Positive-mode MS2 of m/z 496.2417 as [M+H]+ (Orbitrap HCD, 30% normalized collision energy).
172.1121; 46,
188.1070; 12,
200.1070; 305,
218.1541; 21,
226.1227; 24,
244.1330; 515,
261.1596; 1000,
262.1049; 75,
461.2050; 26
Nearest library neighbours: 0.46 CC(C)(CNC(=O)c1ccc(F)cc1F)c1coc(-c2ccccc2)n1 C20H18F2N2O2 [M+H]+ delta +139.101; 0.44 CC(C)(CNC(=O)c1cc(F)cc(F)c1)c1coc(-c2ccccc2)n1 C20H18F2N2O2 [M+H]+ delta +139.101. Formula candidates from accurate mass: C25H32F3N3O4 (-0.1 ppm), C19H34FN5O9 (+0.7 ppm), C18H38FNO13 (+3.4 ppm), C23H40ClF2N3S2 (+4.8 ppm); 109 CHNOPSFCl formulas within 5 ppm. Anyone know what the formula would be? C25H32F3N3O4. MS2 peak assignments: 262.1049 C12H15F3NO2+, 261.1596 C15H21N2O2+, 244.1330 C15H18NO2+, 200.1070 C13H14NO+, 172.1121 C12H14N+. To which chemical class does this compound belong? Indoles and derivatives / Indolecarboxylic acids and derivatives. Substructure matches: amide; alcohol; secondary amine; aniline nitrogen; benzene ring; trifluoromethyl. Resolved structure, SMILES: CC(Cc1cc2c(c(C(N)=O)c1)N(CCCO)CC2)NCCOc1ccccc1OCC(F)(F)F. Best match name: Silodosin.
